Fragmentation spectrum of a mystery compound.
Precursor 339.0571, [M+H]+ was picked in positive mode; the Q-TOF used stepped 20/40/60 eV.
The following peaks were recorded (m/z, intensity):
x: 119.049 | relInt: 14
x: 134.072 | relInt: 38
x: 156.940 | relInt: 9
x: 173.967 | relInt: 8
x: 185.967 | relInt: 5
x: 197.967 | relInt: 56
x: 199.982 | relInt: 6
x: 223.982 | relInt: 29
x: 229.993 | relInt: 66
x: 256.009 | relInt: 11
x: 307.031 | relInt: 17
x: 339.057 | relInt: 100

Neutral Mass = 338.0491
Formula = C12H15BrN6O
Rdbe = 8
Smiles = COC1CC(c2nc(C)n[nH]2)N(c2ncc(Br)cn2)C1
